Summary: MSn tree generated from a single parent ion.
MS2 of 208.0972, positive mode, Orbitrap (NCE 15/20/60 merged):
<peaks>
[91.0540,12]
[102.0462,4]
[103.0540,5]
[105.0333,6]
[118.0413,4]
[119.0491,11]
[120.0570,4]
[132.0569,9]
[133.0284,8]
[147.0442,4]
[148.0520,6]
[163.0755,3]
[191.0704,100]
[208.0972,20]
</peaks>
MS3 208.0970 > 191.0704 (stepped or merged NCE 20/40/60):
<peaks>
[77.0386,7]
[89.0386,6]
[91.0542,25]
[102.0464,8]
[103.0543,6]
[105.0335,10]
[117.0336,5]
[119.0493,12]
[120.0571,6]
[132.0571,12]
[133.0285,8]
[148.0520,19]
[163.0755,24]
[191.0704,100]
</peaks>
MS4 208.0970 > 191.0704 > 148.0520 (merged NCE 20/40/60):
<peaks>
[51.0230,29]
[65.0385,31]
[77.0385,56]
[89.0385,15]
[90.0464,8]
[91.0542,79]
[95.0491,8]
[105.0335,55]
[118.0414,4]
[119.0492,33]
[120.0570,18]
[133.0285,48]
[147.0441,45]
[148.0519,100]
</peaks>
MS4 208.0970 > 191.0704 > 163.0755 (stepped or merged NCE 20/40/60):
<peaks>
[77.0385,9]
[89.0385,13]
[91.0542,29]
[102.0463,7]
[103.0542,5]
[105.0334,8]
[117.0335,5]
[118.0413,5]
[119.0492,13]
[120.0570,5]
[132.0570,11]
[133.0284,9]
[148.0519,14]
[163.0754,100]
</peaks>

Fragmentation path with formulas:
C11H14NO3+ -(H3N)-> C11H11O3+ -(C2H3O)-> C9H8O2+
C11H14NO3+ -(H3N)-> C11H11O3+ -(CO)-> C10H11O2+
Selected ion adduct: [M+H]+. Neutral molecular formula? C11H13NO3. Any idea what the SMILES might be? COc1ccc(C=CC(N)=O)cc1OC. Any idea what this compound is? 3,4-Dimethoxycinnamamide.
